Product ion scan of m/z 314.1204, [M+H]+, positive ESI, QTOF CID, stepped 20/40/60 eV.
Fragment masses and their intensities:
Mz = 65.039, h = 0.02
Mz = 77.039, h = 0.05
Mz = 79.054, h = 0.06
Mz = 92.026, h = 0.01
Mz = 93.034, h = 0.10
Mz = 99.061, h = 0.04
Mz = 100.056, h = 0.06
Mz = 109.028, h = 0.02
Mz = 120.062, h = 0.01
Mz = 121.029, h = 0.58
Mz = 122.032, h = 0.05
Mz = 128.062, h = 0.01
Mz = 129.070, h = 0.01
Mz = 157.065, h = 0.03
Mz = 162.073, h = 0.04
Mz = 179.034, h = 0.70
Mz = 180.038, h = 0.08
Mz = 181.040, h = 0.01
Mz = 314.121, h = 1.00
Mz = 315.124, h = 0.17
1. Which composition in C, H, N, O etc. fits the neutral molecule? C15H17F2NO4
2. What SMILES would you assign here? O=C(O)COc1ccc(C(=O)N2CCC(C(F)F)CC2)cc1
